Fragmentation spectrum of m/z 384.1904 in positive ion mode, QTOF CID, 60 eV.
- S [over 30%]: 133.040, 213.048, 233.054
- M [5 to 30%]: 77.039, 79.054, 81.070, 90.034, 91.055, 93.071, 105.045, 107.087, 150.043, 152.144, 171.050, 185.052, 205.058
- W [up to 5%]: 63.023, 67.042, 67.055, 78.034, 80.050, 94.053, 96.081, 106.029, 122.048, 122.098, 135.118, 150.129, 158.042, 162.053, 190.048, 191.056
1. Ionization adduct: [M+H]+
2. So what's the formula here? C19H24F3N3O2
3. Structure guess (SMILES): FC(F)(F)COc1cc(CNC(=O)N2CCCC3(CC=CCC3)C2)ccn1
4. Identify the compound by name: N-{[2-(2,2,2-trifluoroethoxy)pyridin-4-yl]methyl}-2-azaspiro[5.5]undec-8-ene-2-carboxamide
